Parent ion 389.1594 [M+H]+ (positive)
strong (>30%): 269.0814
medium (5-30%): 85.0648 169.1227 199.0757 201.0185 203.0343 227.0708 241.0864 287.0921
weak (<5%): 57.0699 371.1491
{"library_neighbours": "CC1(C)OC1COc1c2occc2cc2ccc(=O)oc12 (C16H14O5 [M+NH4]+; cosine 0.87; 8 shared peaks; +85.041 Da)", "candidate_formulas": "C21H24O7 (-0.2 ppm), C15H17FN10O2 (+0.3 ppm), C19H24ClF3N2O (-2.1 ppm), C13H27F2N4O3PS (+3.0 ppm); 60 CHNOPSFCl formulas within 5 ppm", "formula": "C21H24O7", "smiles": "CC(C)CC(=O)OC(COc1c2occc2cc2ccc(=O)oc12)C(C)(C)O", "name": "Heraclenol 2'-O-isovalerate", "instrument": "Orbitrap ID-X", "collision_energy": "20% (normalized)"}
